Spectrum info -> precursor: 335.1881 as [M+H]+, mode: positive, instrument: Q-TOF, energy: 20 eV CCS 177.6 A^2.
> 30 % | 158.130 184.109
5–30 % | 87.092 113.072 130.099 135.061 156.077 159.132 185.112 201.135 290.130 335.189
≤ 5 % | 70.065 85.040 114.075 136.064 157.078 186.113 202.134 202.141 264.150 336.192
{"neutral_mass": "334.1805", "precursor_ion": "C17H24FN4O2+", "fragments": "290.130 C15H17FN3O2+, 201.135 C8H17N4O2+, 184.109 C8H14N3O2+, 158.130 C7H16N3O+, 156.077 C6H10N3O2+, 135.061 C9H8F+, 113.072 C5H9N2O+, 87.092 C4H11N2+", "neutral_losses": "C2H7N (dimethylamine or ethylamine) to 290.130", "formula": "C17H23FN4O2", "rdbe": "8", "groups": "urea; benzene ring; pyrrolidine; aryl fluoride", "smiles": "C(=O)(NCC)N1CCC(NC(=O)NC2CCc3ccc(F)cc32)C1", "name": "N-ethyl-3-{[(6-fluoro-2,3-dihydro-1H-inden-1-yl)carbamoyl]amino}pyrrolidine-1-carboxamide"}
